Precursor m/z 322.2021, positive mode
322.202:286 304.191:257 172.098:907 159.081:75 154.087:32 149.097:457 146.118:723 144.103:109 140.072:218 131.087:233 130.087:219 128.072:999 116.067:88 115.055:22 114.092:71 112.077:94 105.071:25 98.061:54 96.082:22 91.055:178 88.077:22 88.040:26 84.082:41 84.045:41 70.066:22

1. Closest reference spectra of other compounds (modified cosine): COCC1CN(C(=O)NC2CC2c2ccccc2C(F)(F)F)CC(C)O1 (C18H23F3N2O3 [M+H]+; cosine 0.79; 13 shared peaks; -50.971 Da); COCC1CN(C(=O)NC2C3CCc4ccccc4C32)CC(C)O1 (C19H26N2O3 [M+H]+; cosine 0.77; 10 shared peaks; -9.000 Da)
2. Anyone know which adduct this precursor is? [M+H]+
3. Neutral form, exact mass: 321.1940
4. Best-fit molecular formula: C18H27NO4
5. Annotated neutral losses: H2O (water) to 304.191
6. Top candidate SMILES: O1C(C)CN(C(=O)C(C)(O)C(C)c2ccccc2)CC1COC
7. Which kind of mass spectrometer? Bruker timsTOF Pro 2
8. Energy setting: stepped 20/40/60 eV
9. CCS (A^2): 175.2
